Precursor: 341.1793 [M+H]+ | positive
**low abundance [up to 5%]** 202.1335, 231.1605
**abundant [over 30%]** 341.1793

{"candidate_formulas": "C19H24N4S (-0.4 ppm), C13H23F3N4O3 (-0.6 ppm), C14H28O9 (-3.8 ppm), C17H31Cl2FO (-4.6 ppm); 20 CHNOPSFCl formulas within 5 ppm", "formula": "C19H24N4S", "precursor_ion": "C19H25N4S+", "smiles": "c1nc(C2CC2)cc(N2CCC(N3CCc4sccc4C3)CC2)n1", "instrument": "Orbitrap ID-X", "collision_energy": "NCE 20%"}
